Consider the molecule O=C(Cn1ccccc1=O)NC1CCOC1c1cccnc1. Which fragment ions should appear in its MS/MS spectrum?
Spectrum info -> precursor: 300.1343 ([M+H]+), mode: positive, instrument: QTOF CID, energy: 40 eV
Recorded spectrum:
(78.034, 51),(80.050, 494),(108.045, 999),(136.040, 610),(148.076, 28),(165.102, 44)
Ion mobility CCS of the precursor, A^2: 160.9
